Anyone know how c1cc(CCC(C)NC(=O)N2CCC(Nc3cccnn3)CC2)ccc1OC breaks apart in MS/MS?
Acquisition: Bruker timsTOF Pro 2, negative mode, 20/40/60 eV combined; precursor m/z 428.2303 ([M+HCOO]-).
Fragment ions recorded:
Peak,mass/charge,intensity (%)
1,94.041,18
2,177.115,100
3,382.223,26
